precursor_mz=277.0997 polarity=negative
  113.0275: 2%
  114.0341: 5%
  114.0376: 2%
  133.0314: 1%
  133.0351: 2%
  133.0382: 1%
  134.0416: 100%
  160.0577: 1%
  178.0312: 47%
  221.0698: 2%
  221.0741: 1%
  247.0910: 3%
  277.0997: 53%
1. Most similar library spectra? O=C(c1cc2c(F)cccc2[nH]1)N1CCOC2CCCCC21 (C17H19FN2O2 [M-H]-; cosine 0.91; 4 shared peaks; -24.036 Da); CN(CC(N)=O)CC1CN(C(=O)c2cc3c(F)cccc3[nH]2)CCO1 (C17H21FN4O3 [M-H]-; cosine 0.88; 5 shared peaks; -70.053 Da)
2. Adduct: [M-H]-
3. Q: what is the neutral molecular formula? C14H15FN2O3
4. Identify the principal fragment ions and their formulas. 247.0910 C13H12FN2O2-; 134.0416 C8H5FN-; 114.0341 C8H4N-
5. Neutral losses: CH2O (formaldehyde) to 247.0910
6. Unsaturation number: 8
7. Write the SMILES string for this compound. O=C(c1cc2cc(F)ccc2[nH]1)N1CCOC(CO)C1
8. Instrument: Bruker timsTOF Pro 2
9. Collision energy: 20/40/60 eV combined
10. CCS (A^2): 159.1
